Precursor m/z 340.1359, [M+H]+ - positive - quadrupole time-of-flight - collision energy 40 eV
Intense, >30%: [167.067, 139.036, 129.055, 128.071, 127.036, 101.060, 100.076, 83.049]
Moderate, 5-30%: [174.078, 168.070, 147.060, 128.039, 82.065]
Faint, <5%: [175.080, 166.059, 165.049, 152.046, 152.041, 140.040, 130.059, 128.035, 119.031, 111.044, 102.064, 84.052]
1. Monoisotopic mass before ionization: 339.1282
2. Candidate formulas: C12H25N3O4S2 (-0.1 ppm), C17H19F2NO4 (+1.2 ppm), C15H24F3NS2 (-4.7 ppm), C23H17NO2 (+7.9 ppm), C15H21N3O4S (+9.9 ppm); 54 CHNOPSFCl formulas within 10 ppm
3. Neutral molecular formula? C17H19F2NO4
4. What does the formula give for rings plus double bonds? 8
5. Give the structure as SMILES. CC1CC(C(=O)NC2(c3ccc(F)cc3F)CCC2)OC1C(=O)O
6. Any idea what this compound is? rac-(2R,3R,5R)-5-{[1-(2,4-difluorophenyl)cyclobutyl]carbamoyl}-3-methyloxolane-2-carboxylic acid
